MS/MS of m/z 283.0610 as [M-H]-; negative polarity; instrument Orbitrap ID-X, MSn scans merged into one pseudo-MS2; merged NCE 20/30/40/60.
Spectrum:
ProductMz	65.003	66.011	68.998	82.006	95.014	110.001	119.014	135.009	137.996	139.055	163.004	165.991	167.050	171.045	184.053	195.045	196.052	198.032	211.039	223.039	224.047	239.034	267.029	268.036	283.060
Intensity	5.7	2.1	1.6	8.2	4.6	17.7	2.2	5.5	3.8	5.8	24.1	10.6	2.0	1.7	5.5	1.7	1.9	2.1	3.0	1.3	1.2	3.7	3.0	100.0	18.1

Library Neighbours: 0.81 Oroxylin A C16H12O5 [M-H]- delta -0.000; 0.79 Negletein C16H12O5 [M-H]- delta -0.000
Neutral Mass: 284.0685
Candidate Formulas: C14H14F2O2S (+0.1 ppm), C16H12O5 (-0.7 ppm), C9H12N6O3S (-3.1 ppm), C9H9F5N4O (-4.8 ppm); 25 CHNOPSFCl formulas within 5 ppm
Formula: C16H12O5
Fragments: 268.036 C15H8O5-, 267.029 C15H7O5-, 239.034 C14H7O4-, 163.004 C8H3O4-
Class: Phenylpropanoids and polyketides > Flavonoids > O-methylated flavonoids
Np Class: Shikimates and Phenylpropanoids / Flavonoids
Smiles: COc1c(O)cc(O)c2c(=O)cc(-c3ccccc3)oc12
Name: Wogonin
